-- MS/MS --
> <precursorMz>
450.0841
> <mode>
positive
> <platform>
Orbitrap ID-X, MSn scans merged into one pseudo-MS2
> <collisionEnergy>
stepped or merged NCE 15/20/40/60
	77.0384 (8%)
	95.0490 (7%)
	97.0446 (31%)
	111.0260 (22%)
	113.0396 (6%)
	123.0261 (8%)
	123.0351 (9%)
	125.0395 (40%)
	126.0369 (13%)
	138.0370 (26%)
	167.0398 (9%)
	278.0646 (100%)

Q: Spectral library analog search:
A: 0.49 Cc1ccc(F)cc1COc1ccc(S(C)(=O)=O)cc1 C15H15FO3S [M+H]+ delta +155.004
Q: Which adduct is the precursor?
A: [M+H]+
Q: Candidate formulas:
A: C21H20FNO5S2 (+0.3 ppm), C18H25Cl2N3O2S2 (+0.7 ppm), C14H9F6N9O2 (-3.4 ppm), C11H18F6N3O7P (-4.1 ppm); 164 CHNOPSFCl formulas within 5 ppm
Q: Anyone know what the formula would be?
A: C21H20FNO5S2
Q: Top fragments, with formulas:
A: 278.0646 C14H13FNO2S+; 138.0370 C7H8NS+; 125.0395 C7H6FO+; 111.0260 C6H7S+; 97.0446 C6H6F+
Q: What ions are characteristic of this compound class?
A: 77.0384 = phenyl
Q: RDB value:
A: 12
Q: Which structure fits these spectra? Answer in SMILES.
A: c1csc(C(CNC(=O)COc2ccccc2F)S(=O)(=O)c2ccc(OC)cc2)c1
